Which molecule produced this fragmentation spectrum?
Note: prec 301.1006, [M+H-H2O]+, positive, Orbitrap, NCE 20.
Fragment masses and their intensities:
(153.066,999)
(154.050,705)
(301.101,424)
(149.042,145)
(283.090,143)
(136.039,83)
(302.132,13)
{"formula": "C16H18N2O3S", "smiles": "Cn1cccc(C(=O)NCC2(O)CCCc3sccc32)c1=O"}
